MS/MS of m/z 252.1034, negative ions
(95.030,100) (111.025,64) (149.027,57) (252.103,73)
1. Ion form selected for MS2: [M-H]-
2. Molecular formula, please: C13H16FNO3
3. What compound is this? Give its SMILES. CCC(C)N(CC(=O)O)C(=O)c1ccc(F)cc1
4. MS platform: Orbitrap ID-X
5. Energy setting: 45% (normalized)
